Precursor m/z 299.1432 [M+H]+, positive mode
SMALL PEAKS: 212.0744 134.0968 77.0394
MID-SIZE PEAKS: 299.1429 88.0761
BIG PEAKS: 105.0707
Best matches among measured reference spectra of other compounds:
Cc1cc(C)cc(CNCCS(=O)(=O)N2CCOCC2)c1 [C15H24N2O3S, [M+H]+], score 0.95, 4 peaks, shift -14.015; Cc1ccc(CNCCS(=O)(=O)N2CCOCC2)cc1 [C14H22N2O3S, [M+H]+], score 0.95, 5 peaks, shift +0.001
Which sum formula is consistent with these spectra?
C14H22N2O3S
Mass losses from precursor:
C4H9NO (morpholine) to 212.0744
Present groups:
secondary amine, sulfonamide, benzene ring, morpholine
Structure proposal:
Cc1ccccc1CNCCS(=O)(=O)N1CCOCC1
Which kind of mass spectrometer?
Bruker timsTOF Pro 2
Energy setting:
20 eV
CCS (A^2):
171.1
